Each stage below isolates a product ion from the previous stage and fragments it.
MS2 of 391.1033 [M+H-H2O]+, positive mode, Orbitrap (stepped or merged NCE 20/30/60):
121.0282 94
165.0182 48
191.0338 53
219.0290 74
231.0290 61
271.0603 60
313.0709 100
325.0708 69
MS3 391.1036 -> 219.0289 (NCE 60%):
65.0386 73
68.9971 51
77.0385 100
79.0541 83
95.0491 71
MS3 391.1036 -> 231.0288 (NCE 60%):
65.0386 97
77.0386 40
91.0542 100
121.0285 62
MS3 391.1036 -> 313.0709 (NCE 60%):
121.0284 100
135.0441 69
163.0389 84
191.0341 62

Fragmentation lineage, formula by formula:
C19H19O9+ -(C8H12O4)-> C11H7O5+
C19H19O9+ -(C7H12O4)-> C12H7O5+
C19H19O9+ -(C2H6O3)-> C17H13O6+
formula	C19H20O10
np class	Polyketides > Phloroglucinols > Acyl phloroglucinols
smiles	O=C(c1ccc(O)cc1)c1c(O)cc(O)c(C2OC(CO)C(O)C(O)C2O)c1O
name	Iriflophenone 3-C-glucoside
